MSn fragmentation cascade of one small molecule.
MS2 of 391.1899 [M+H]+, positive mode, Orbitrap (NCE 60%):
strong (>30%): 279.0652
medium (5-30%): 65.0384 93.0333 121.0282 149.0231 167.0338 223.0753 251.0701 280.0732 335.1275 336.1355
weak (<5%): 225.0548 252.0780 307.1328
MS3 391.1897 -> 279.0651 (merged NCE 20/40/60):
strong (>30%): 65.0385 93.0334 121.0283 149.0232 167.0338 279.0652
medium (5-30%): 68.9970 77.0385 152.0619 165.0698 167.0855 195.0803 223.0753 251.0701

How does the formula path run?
C25H27O4+ -(C8H16)-> C17H11O4+
Best-fit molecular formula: C25H26O4. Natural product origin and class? Shikimates and Phenylpropanoids > Flavonoids. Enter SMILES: c12cc(CC=C(C)C)c(O)cc1oc(-c1ccc(O)c(CC=C(C)C)c1)cc2=O. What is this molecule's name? Licoflavone B. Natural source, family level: Fabaceae.
